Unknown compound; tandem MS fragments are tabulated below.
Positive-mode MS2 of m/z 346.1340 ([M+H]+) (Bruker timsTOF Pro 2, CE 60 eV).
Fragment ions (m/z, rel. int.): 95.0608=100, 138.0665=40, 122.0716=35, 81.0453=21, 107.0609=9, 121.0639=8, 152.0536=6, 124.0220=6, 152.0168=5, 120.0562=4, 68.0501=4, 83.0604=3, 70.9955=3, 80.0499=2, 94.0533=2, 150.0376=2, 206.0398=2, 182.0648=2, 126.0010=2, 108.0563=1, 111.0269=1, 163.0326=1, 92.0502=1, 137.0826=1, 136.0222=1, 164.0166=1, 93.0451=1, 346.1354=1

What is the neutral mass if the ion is [M+H]+? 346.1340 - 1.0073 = 345.1267 Da.
Of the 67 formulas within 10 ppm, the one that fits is C16H19N5O2S (+2.3 ppm, RDBE 10).
Main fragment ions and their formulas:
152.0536 C8H10NS+, loss of C8H10N4O2
152.0168 C7H6NOS+, loss of C9H14N4O
124.0220 C6H6NS+, loss of C10H14N4O2
95.0608 C5H7N2+, loss of C11H13N3O2S
83.0604 C4H7N2+, loss of C12H13N3O2S
81.0453 C4H5N2+, loss of C12H15N3O2S
Structural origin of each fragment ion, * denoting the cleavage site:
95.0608 *Cc1cncn1C
83.0604 *c1cncn1C
81.0453 *c1cncn1C
Record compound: 3-[(1-methyl-1H-imidazol-5-yl)methyl]-5-[4-methyl-2-(oxan-3-yl)-1,3-thiazol-5-yl]-1,2,4-oxadiazole [C16H19N5O2S] Cc1nc(C2CCCOC2)sc1-c1nc(Cc2cncn2C)no1
Stereoisomers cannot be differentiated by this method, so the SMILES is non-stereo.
